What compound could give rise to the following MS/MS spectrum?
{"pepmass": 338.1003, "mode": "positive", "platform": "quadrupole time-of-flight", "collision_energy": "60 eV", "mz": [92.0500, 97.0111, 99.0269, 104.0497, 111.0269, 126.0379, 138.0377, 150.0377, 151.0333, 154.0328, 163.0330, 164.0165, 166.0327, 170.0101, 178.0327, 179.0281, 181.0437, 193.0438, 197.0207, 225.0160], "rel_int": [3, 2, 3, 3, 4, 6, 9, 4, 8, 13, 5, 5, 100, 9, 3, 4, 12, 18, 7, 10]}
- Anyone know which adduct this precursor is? [M+H]+
- Mass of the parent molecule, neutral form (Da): 337.0919
- PRECURSOR_FORMULA: C15H20N3O2S2+
- What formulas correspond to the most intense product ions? 225.0160 C9H9N2OS2+; 197.0207 C8H9N2S2+; 193.0438 C9H9N2OS+; 181.0437 C8H9N2OS+; 163.0330 C8H7N2S+; 151.0333 C7H7N2S+; 138.0377 C7H8NS+; 126.0379 C6H8NS+
- m/z 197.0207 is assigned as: C8H9N2S2+
- Mass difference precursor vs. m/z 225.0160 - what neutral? C6H11NO
- Molecular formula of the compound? C15H19N3O2S2
- Ring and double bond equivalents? 8
- Notes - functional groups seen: amide, thioether, thiophene, pyrimidine
- Write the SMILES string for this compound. Cc1sc2nc(CSC(C)C(=O)NC3CC3)[nH]c(=O)c2c1C
- Exam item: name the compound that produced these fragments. N-cyclopropyl-2-[({5,6-dimethyl-4-oxo-3H,4H-thieno[2,3-d]pyrimidin-2-yl}methyl)sulfanyl]propanamide
